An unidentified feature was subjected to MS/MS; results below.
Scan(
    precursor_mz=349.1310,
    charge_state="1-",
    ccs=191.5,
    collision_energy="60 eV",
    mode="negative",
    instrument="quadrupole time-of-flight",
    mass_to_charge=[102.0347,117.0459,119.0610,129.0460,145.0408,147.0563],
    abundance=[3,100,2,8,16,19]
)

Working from [M-H]-: M = 349.1310 + 1.0073 = 350.1383 Da.
76 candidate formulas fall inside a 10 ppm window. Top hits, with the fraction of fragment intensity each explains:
C12H18N10OS -0.9 ppm, 100%
C19H18N4O3 +1.1 ppm, 100%
C16H19FN4O4 -2.2 ppm, 100%
C14H19ClN8O +3.5 ppm, 100%
Tie-break: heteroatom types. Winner C19H18N4O3 (+1.1 ppm, RDBE 13); runner-up C12H18N10OS needs more element kinds.
Diagnostic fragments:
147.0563 C8H7N2O-, loss of C11H10N2O2
145.0408 C8H5N2O-, loss of C11H12N2O2
129.0460 C8H5N2-, loss of C11H12N2O3
117.0459 C7H5N2-, loss of C12H12N2O3
Identified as c1ccc2c(c1)NC(=O)CN2C(=O)c1ccc(NC(=O)NC2CC2)cc1 (molecular formula C19H18N4O3).
